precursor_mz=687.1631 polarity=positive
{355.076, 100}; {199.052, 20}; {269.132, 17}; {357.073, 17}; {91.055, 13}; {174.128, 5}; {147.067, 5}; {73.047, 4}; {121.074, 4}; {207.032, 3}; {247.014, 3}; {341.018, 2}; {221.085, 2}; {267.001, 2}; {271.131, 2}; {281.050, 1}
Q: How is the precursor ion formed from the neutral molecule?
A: [2M+Na]+
Q: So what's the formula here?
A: C13H20N2O4S2
Q: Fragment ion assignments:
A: 355.076 C13H20N2NaO4S2+; 121.074 C5H10N2Na+; 91.055 C7H7+
Q: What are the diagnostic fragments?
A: 91.055 = benzyl/tropylium
Q: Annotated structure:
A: CS(=O)(=O)NC1CCCN(S(=O)(=O)Cc2ccccc2)C1
Q: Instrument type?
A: Bruker timsTOF Pro 2
Q: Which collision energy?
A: 60 eV
Q: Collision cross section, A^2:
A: 240.6
